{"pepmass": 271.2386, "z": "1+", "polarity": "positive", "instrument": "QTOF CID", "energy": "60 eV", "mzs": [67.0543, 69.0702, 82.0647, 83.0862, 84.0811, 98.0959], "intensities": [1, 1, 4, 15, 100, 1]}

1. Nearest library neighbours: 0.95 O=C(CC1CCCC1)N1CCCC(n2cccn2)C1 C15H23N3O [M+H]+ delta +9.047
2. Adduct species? [M+H]+
3. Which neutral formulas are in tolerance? C15H30N2O2 (+2.2 ppm)
4. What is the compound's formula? C15H30N2O2
5. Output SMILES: OCCC(CNC(=O)N1CCCC1(C)C)CC(C)C
